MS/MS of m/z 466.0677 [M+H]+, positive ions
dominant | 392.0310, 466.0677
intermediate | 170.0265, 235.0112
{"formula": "C21H24BrNO4S", "groups": "ester; sulfonamide; benzene ring; piperidine; aryl bromide", "smiles": "CCOC(=O)C1(Cc2ccccc2Br)CCN(S(=O)(=O)c2ccccc2)CC1", "instrument": "Orbitrap ID-X", "collision_energy": "20% (normalized)"}
